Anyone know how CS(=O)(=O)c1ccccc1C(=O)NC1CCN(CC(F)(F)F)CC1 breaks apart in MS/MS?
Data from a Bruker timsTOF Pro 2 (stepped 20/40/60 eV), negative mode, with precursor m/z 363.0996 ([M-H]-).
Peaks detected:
over 30%: [155.0166 [C7H7O2S-] / 363.0994 [C15H18F3N2O3S-]]
5 to 30%: [78.9861 [CH3O2S-]]
up to 5%: [63.9630 [O2S-]]
Ion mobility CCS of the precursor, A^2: 188.7
